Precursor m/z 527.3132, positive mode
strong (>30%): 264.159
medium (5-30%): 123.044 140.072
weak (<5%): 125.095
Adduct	[2M+H]+
Formula	C15H21NO3
Rdbe	6
Smiles	O=C(CC1CCCCC1)NCc1cc(O)cc(O)c1
Name	2-cyclohexyl-N-[(3,5-dihydroxyphenyl)methyl]acetamide
Instrument	Bruker timsTOF Pro 2
Collision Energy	20/40/60 eV combined
Ccs	231.2
